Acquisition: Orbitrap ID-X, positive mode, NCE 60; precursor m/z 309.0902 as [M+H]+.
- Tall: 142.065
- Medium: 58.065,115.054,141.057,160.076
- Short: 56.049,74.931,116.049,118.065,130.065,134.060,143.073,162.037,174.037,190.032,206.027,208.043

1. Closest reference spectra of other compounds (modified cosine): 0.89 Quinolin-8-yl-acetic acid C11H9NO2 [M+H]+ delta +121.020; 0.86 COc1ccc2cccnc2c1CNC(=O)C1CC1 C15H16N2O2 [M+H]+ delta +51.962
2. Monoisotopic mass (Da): 308.0831
3. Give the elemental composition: C14H16N2O4S
4. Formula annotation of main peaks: 162.037 C9H8NS+; 142.065 C10H8N+; 58.065 C3H8N+
5. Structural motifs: carboxylic acid; sulfonamide; benzene ring; pyridine
6. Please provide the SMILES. Cc1cc(S(=O)(=O)N(C)C(C)C(=O)O)c2ncccc2c1
